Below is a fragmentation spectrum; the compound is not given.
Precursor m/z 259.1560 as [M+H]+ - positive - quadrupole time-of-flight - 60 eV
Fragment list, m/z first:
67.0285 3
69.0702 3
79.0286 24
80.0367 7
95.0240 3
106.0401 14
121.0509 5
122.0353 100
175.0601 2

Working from [M+H]+: M = 259.1560 - 1.0073 = 258.1487 Da.
Mass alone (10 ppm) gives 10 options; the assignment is C14H18N4O, error +2.6 ppm, RDBE 8.
Peak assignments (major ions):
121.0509 C5H5N4+, loss of C9H14O
95.0240 C4H3N2O+, loss of C10H16N2
80.0367 C4H4N2+, loss of C10H15N2O
79.0286 C4H3N2+, loss of C10H16N2O
69.0702 C5H9+, loss of C9H10N4O
Each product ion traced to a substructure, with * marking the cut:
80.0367 *c1ccncn1
79.0286 *c1ccncn1
69.0702 *C(*)C(C)(C)C
The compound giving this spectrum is 4-[5-(3-tert-butylcyclobutyl)-1,2,4-oxadiazol-3-yl]pyrimidine, C14H18N4O, SMILES CC(C)(C)C1CC(c2nc(-c3ccncn3)no2)C1.
Stereochemistry: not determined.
